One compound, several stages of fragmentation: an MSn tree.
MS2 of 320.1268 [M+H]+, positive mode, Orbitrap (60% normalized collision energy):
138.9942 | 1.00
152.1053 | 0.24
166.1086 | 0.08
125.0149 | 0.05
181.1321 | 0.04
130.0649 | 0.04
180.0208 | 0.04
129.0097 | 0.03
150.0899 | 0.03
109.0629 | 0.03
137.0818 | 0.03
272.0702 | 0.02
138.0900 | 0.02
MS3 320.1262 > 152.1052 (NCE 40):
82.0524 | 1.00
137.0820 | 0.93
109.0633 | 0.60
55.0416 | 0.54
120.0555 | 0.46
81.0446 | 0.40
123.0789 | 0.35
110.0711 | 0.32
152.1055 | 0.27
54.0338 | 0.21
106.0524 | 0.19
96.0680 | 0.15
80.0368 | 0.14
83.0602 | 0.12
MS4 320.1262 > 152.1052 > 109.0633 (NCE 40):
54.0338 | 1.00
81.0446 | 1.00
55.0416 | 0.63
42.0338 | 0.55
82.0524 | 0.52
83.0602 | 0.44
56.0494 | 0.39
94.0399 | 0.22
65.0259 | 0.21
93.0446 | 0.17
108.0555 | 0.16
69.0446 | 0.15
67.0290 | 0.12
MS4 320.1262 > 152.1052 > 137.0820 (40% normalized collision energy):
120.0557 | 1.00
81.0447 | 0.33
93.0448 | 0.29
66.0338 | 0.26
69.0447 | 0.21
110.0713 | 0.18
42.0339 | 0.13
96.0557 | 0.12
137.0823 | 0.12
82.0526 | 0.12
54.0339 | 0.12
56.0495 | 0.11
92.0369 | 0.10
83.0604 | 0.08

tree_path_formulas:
C15H19ClN5O+ -(C8H7ClNO)-> C7H12N4+ -(C2H5N)-> C5H7N3+
C15H19ClN5O+ -(C8H7ClNO)-> C7H12N4+ -(CH3)-> C6H9N4+
FORMULA: C15H18ClN5O
SMILES: CN(C)c1ncc(NC(=O)c2ccccc2Cl)c(N(C)C)n1
